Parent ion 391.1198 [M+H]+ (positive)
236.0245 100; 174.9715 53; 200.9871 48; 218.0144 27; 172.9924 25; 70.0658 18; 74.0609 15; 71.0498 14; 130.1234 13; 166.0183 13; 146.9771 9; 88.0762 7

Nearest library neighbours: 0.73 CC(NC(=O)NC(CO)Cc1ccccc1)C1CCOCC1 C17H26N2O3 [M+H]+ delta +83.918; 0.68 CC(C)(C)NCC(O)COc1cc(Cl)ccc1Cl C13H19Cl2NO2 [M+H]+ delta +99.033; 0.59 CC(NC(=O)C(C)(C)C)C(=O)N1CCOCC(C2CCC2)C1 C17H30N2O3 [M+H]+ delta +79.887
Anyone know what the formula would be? C17H24Cl2N2O4
Interpreted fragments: 236.0245 C9H12Cl2NO2+, 218.0144 C9H10Cl2NO+, 200.9871 C9H7Cl2O+, 174.9715 C7H5Cl2O+, 172.9924 C8H7Cl2+
Elucidated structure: CC(C)OC1CC(NC(=O)NCC(O)COc2cccc(Cl)c2Cl)C1
Instrument: Bruker timsTOF Pro 2
CE: 40 eV
Collision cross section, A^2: 191.4
